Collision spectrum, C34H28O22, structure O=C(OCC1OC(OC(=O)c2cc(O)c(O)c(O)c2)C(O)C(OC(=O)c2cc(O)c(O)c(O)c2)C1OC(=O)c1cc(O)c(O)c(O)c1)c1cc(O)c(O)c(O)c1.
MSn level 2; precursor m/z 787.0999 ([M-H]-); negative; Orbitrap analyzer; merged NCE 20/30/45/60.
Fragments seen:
| m/z | rel. int. |
|---|---|
| 95.0136 | 2 |
| 107.0138 | 4 |
| 123.0086 | 7 |
| 124.0165 | 9 |
| 125.0243 | 57 |
| 151.0037 | 3 |
| 166.9985 | 4 |
| 168.0064 | 6 |
| 169.0142 | 100 |
| 193.0139 | 2 |
| 211.0248 | 4 |
| 295.0452 | 4 |
| 313.0561 | 9 |
